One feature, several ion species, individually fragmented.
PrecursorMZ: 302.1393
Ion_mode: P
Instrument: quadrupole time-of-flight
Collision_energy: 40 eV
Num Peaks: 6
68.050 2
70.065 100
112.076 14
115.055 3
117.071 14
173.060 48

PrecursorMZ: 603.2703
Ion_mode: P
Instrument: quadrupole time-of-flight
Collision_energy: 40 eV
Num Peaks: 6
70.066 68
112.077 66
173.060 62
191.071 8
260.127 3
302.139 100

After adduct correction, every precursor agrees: 301.1320 from 302.1393 as [M+H]+, 301.1315 from 603.2703 as [2M+H]+.
1. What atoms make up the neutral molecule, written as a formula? C17H19NO4
2. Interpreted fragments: from the [M+H]+ precursor, 173.060 C11H9O2+; 117.071 C9H9+; 112.076 C6H10NO+; 70.065 C4H8N+
3. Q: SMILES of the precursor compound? CC(=O)N1CCC(OC(=O)c2cc3cc(C)c(C)cc3o2)C1
